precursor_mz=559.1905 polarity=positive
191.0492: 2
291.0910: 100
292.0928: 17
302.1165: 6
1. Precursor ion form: [2M+Na]+
2. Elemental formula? C16H13FN2O
3. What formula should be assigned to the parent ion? C32H26F2N4NaO2+
4. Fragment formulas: 291.0910 C16H13FN2NaO+
5. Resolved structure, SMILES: O=C(NCc1ccc(F)cc1)c1ccc2cc[nH]c2c1
6. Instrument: Bruker timsTOF Pro 2
7. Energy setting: 20/40/60 eV combined
8. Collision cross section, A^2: 228.6
